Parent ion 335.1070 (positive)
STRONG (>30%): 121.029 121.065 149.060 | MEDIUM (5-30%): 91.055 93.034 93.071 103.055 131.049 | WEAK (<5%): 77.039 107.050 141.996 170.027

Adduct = [M+H]+
Formula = C16H18N2O4S
Smiles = CCOC(=O)c1csc(CNC(=O)c2ccccc2OCC)n1
Instrument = Bruker timsTOF Pro 2
Collision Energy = 40 eV
Ccs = 178.9
